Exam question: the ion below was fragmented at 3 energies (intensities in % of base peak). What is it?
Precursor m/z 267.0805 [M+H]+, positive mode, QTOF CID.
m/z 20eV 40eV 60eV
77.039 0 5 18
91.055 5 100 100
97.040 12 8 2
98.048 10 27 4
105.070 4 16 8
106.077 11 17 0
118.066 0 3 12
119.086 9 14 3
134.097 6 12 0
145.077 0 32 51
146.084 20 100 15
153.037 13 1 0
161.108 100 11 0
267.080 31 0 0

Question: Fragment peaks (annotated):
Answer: 153.037 C8H9OS+, 106.077 C8H10+, 105.070 C8H9+, 98.048 C4H6N2O+, 97.040 C4H5N2O+, 91.055 C7H7+, 77.039 C6H5+
Question: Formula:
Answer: C12H14N2O3S
Question: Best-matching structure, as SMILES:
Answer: c1cc(C)cc(C)c1S(=O)(=O)Cc1noc(C)n1
Question: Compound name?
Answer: 3-[(2,4-dimethylbenzenesulfonyl)methyl]-5-methyl-1,2,4-oxadiazole
